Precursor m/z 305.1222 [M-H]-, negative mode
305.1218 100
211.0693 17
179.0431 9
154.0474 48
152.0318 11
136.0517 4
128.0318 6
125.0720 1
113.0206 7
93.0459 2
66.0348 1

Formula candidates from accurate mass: C15H16F2N4O (+0.8 ppm), C12H17F3N4O2 (-2.9 ppm), C11H23N4O2PS (+5.0 ppm), C9H18F4N4O3 (-6.6 ppm); 35 CHNOPSFCl formulas within 10 ppm
Which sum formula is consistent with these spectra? C15H16F2N4O
Annotated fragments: 211.0693 C10H9F2N2O-, 154.0474 C8H6F2N-, 152.0318 C8H4F2N-
Assigned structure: O=C(c1cc[nH]n1)N1CCCN(c2ccc(F)c(F)c2)CC1
Compound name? 1-(3,4-difluorophenyl)-4-(1H-pyrazole-3-carbonyl)-1,4-diazepane
Instrument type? Bruker timsTOF Pro 2
CE: 20/40/60 eV combined
CCS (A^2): 169.6
